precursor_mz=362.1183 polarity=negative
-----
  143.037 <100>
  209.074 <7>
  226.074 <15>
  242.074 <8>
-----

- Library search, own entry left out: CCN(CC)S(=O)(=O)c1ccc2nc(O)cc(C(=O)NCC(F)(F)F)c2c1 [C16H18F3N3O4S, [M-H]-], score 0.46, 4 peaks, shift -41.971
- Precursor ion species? [M-H]-
- Which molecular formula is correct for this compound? C17H21N3O4S
- Identify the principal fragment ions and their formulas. 226.074 C13H10N2O2-, 209.074 C10H13N2OS-
- What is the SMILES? C=CCNC(=O)c1cc(O)nc2ccc(S(=O)(=O)N(CC)CC)cc12
- MS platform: Bruker timsTOF Pro 2
- CE: 60 eV
- CCS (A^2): 194.8
